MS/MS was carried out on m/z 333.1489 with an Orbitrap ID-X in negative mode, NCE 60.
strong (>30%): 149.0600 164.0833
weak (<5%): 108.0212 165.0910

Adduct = [M-H]-
Candidate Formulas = C16H23N4O2P (+0.9 ppm), C20H24F2S (-1.5 ppm), C17H31ClS2 (+1.8 ppm), C22H22O3 (-2.1 ppm); 23 CHNOPSFCl formulas within 5 ppm
Formula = C22H22O3
Fragments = 165.0910 C10H13O2-; 164.0833 C10H12O2-; 149.0600 C9H9O2-; 108.0212 C6H4O2-
Smiles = CC(C)(C)c1cc(OC(=O)Cc2cccc3ccccc23)ccc1O
